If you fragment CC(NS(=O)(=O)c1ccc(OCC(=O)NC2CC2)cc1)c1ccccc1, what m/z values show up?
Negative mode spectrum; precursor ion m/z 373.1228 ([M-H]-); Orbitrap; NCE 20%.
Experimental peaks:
+++, above 30% of base peak: 276.0681; 373.1205
++, 5-30%: 118.0653; 182.0267; 275.0605; 315.1153
+, below 5%: 260.0369
